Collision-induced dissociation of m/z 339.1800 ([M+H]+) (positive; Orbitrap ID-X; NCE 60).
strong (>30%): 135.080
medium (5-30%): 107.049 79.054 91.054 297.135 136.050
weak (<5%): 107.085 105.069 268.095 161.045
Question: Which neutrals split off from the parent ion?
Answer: C3H6 (propene) to 297.135
Question: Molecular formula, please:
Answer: C19H22N4O2
Question: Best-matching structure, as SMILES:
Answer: CCOc1cccc(CNc2nc3ccncc3n(C(C)C)c2=O)c1
Question: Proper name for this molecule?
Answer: 2-{[(3-ETHOXYPHENYL)METHYL]AMINO}-4-(PROPAN-2-YL)-3H,4H-PYRIDO[3,4-B]PYRAZIN-3-ONE
